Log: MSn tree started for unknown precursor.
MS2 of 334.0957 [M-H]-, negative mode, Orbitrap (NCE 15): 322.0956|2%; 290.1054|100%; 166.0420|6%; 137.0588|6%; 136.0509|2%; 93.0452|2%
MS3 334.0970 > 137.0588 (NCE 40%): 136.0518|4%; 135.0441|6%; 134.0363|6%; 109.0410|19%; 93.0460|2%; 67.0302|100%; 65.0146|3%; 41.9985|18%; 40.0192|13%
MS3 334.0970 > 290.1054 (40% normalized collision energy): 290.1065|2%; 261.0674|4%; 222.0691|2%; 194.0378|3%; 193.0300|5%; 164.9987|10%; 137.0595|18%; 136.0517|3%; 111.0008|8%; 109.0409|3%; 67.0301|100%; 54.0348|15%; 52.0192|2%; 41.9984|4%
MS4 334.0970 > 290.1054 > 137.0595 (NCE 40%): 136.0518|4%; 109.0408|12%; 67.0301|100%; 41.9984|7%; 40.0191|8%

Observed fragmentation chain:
C16H17ClN3O3- -(C10H10ClO2)-> C6H7N3O-
C16H17ClN3O3- -(CO2)-> C15H17ClN3O- -(C9H10Cl)-> C6H7N3O-
Based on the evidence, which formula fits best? C16H18ClN3O3. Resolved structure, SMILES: OC(=O)C(CC)(NC(=O)C(C)n1cccn1)c1ccc(Cl)cc1.
